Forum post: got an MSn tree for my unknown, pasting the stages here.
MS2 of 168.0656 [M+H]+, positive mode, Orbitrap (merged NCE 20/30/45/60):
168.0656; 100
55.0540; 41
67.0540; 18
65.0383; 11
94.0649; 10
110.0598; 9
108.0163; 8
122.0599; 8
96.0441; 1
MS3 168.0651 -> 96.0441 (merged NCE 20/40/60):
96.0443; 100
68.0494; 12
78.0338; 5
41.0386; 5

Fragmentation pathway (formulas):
C8H10NO3+ -(C3H4O2)-> C5H6NO+
- Predicted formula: C8H9NO3
- Structure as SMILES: O=C(O)c1coc(CC2CC2)n1
